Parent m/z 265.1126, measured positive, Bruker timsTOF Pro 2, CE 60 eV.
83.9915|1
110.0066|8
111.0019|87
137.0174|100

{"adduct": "[M+H]+", "formula": "C12H16N4OS", "fragments": "137.0174 C6H5N2S+", "groups": "urea; imidazole; thiazole", "name": "1-({imidazo[2,1-b][1,3]thiazol-6-yl}methyl)-3-(3-methylcyclobutyl)urea", "smiles": "CC1CC(NC(=O)NCc2cn3ccsc3n2)C1"}
